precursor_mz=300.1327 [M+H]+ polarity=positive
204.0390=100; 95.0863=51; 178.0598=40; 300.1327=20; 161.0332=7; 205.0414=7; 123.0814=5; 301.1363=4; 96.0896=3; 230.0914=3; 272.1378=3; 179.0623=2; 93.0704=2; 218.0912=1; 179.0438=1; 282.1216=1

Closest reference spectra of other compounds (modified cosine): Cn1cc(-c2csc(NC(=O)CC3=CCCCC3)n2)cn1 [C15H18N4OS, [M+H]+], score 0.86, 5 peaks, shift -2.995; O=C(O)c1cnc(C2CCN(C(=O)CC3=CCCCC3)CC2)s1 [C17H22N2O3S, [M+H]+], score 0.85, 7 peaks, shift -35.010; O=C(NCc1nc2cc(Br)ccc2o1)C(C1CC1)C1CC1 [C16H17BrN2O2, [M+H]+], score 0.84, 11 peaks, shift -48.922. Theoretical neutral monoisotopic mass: 299.1245. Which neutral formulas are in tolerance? C14H16F3N3O (+2.9 ppm), C8H21N5O5S (-3.1 ppm), C8H18FN5O6 (+4.4 ppm), C16H17N3O3 (-5.2 ppm); 32 CHNOPSFCl formulas within 10 ppm. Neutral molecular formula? C14H16F3N3O. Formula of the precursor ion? C14H17F3N3O+. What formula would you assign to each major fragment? 272.1378 C13H17F3N3+, 230.0914 C10H11F3N3+, 204.0390 C7H5F3N3O+, 178.0598 C6H7F3N3+, 161.0332 C6H4F3N2+, 123.0814 C8H11O+, 95.0863 C7H11+. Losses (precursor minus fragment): CO (carbon monoxide) to 272.1378. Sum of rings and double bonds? 7. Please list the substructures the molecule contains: amide; pyrimidine; trifluoromethyl. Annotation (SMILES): O=C(NCc1nccc(C(F)(F)F)n1)C(C1CC1)C1CC1. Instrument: Bruker timsTOF Pro 2. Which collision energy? 20 eV. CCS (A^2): 163.6.
